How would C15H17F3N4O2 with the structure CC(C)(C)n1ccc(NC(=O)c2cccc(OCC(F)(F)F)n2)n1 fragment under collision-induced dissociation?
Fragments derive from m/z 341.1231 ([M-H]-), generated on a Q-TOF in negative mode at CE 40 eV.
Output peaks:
- high [above 30% of base peak]: 108.020 [C4H2N3O-] 265.054 [C11H7F2N4O2-] 285.061 [C11H8F3N4O2-]
- mid [5-30%]: 136.021 215.059 [C10H7N4O2-] 225.042 321.117 [C15H15F2N4O2-] 341.122 [C15H16F3N4O2-]
- low [below 5%]: 174.055 197.047 [C10H5N4O-] 243.121 271.119 [C12H14F3N4-]
